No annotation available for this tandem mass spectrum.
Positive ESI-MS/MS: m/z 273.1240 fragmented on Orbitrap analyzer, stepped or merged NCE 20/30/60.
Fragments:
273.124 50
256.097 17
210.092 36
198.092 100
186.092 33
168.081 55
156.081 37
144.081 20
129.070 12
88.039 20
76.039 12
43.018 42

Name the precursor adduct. [M+H]+
Elemental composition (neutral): C15H16N2O3
Canonical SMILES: CC(=O)c1ccc2cc(NCC(N)C(=O)O)ccc2c1
What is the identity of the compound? L-ANAP
